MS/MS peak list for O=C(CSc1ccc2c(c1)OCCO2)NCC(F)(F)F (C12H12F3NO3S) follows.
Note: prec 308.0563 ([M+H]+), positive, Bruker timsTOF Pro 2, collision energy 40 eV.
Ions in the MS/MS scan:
strong (>30%): 137.0601 [C8H9O2+] 181.0325
medium (5-30%): 136.0521 [C8H8O2+] 167.0165 [C8H7O2S+] 168.0228 183.0295
weak (<5%): 93.0338 [C6H5O+] 100.0369 [C2H5F3N+] 109.0110 [C6H5S+] 121.0292 137.0058 [C7H5OS+]
Collision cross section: 162.1
